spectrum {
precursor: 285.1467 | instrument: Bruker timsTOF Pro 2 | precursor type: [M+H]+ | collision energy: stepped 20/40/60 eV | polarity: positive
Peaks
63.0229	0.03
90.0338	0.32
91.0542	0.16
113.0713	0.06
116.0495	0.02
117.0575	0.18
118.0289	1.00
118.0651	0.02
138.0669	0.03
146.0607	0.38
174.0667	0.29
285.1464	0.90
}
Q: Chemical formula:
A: C14H16N6O
Q: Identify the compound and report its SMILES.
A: CCn1nnc2cc(C(=O)Nc3cc(C)nn3C)ccc21
